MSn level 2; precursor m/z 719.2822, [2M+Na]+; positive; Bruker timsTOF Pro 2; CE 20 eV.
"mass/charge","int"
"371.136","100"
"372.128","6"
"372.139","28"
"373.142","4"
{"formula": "C16H20F4N2O2"}
